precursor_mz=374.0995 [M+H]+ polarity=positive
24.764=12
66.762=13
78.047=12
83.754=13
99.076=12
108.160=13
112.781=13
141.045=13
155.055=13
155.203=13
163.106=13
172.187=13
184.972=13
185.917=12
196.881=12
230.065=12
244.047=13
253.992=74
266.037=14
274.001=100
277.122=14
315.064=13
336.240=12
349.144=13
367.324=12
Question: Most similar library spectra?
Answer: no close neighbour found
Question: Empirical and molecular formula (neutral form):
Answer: C15H15ClF3N5O
Question: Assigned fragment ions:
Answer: 315.064 C13H11ClF3N4+, 274.001 C10H4ClF3N3O+, 266.037 C11H8ClFN4O+
Question: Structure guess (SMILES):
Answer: CC1CN(C(=O)c2cnn(-c3ncccc3Cl)c2C(F)(F)F)CCN1
Question: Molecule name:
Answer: 1-[1-(3-chloropyridin-2-yl)-5-(trifluoromethyl)-1H-pyrazole-4-carbonyl]-3-methylpiperazine
Question: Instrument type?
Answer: Bruker timsTOF Pro 2
Question: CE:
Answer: 40 eV
Question: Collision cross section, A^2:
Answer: 204.8
